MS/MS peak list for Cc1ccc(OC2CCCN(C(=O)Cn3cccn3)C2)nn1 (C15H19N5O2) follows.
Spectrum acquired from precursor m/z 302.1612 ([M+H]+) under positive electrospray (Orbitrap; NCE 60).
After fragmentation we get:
67.054 (rel. int. 10)
81.044 (rel. int. 100)
82.065 (rel. int. 6)
84.080 (rel. int. 31)
96.080 (rel. int. 16)
109.039 (rel. int. 3)
138.066 (rel. int. 8)
